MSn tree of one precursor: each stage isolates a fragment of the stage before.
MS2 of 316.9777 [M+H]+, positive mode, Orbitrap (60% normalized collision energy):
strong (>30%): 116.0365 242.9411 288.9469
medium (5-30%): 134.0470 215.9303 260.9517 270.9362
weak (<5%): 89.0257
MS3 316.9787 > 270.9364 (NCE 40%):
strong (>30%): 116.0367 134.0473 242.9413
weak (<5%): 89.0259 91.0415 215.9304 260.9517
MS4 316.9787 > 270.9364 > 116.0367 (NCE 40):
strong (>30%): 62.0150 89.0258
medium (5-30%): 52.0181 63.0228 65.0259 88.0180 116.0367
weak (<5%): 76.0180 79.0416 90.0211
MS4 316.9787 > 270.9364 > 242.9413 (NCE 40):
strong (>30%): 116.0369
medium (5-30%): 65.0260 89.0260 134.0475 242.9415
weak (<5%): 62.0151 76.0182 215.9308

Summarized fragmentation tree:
C10H10IN2O2+ -(C2H6O)-> C8H4IN2O+ -(CIO)-> C7H4N2+
C10H10IN2O2+ -(C2H6O)-> C8H4IN2O+ -(CO)-> C7H4IN2+
Top-ranked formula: C10H9IN2O2. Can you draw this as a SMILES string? CCOC(=O)c1cccn2c(I)cnc12. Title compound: ethyl 3-iodoimidazo[1,2-a]pyridine-8-carboxylate.
